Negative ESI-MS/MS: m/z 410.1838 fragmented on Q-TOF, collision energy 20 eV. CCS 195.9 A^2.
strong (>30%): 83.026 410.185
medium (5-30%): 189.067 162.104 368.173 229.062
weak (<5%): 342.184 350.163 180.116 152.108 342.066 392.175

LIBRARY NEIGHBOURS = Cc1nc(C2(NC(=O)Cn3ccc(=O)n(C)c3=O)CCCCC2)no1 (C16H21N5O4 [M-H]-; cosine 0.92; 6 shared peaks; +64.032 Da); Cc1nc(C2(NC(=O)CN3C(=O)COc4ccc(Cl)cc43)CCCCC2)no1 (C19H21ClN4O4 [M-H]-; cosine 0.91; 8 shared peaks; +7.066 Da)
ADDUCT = [M-H]-
FORMULA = C21H25N5O4
FRAGMENTS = 368.173 C19H22N5O3-, 229.062 C12H9N2O3-, 189.067 C10H9N2O2-, 162.104 C9H12N3-, 83.026 C3H3N2O-
GROUPS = amide; benzene ring; pyrimidine
SMILES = CCn1c(=O)c2ccccc2n(CC(=O)NC2(c3noc(C)n3)CCCCC2)c1=O
